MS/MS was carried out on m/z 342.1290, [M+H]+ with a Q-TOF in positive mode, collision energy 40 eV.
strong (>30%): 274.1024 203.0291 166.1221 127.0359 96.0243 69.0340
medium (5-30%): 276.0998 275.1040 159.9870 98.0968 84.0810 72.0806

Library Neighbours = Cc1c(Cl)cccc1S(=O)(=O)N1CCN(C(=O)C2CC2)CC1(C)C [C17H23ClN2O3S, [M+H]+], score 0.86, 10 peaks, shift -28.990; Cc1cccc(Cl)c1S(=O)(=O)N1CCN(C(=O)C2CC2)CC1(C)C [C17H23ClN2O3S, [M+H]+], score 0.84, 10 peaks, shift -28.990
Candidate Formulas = C15H20FN3O3S (+2.3 ppm), C26H15N (+3.7 ppm), C12H18F3N3O5 (+5.5 ppm), C23H19NS (-6.1 ppm), C17H21ClFNO3 (+6.8 ppm); 64 CHNOPSFCl formulas within 10 ppm
Formula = C15H20FN3O3S
Fragments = 274.1024 C11H17FN3O2S+; 166.1221 C10H16NO+; 159.9870 C5H3FNO2S+; 98.0968 C6H12N+; 96.0243 C5H3FN+; 84.0810 C5H10N+; 72.0806 C4H10N+; 69.0340 C4H5O+
Name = 4-cyclopropanecarbonyl-1-[(5-fluoropyridin-3-yl)sulfonyl]-2,2-dimethylpiperazine
Smiles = CC1(C)CN(C(=O)C2CC2)CCN1S(=O)(=O)c1cncc(F)c1
